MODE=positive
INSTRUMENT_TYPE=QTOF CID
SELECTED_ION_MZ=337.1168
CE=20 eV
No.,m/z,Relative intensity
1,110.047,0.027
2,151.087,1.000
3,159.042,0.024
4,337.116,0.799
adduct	[M+H]+
formula	C17H15F3N2O2
precursor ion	C17H16F3N2O2+
groups	amide, benzene ring, pyridine, trifluoromethyl
smiles	c1(C(F)(F)F)ccccc1CC(=O)N1CC(C)Oc2ncccc21
